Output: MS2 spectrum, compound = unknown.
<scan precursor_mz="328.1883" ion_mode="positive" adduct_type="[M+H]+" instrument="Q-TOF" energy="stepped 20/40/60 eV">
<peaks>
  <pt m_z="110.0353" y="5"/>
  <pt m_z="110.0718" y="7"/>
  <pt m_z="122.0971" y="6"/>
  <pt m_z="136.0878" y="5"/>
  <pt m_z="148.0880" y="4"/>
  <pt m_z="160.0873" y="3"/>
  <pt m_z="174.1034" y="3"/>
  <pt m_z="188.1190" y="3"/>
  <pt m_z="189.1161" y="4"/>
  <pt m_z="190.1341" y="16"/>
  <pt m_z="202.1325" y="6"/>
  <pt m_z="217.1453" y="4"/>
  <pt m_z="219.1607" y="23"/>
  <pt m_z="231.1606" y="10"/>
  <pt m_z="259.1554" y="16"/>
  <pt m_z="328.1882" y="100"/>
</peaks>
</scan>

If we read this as [M+H]+, the neutral should be 328.1883 - 1.0073 = 327.1810 Da.
Elemental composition C16H21N7O (+0.8 ppm, RDBE 10), picked from 29 formulas within 10 ppm.
Proposed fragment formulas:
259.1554 C14H19N4O+, loss of C2H3N3
231.1606 C13H19N4+, loss of C3H3N3O
219.1607 C12H19N4+, loss of C4H3N3O
190.1341 C11H16N3+, loss of C5H6N4O
148.0880 C8H10N3+, loss of C8H12N4O
136.0878 C7H10N3+, loss of C9H12N4O
122.0971 C8H12N+, loss of C8H10N6O
110.0718 C5H8N3+, loss of C11H14N4O
110.0353 C4H4N3O+, loss of C12H18N4
Annotation: O=C(Cn1cncn1)N1CC(c2nc(C3CC3)n[nH]2)C(C2CC2)C1, C16H21N7O
